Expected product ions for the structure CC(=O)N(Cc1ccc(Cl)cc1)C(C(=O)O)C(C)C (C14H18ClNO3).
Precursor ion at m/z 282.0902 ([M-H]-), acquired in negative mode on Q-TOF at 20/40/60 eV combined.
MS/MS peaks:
# Ion m/z  Abundance
125.016  100
240.081  65
282.091  45
99.082  29
222.069  18
238.101  15
139.031  7
83.051  6
